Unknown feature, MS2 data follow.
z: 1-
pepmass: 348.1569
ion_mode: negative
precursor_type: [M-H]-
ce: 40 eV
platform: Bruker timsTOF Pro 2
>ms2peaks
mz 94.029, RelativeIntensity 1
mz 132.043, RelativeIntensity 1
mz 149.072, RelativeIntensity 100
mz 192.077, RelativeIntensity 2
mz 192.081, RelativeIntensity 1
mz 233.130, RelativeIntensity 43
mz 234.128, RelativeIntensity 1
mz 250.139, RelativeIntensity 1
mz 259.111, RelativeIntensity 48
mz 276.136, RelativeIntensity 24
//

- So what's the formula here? C17H23N3O5
- Deduced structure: NC(=O)NCc1ccc(C(=O)N(CCC(=O)O)CC2CCCO2)cc1
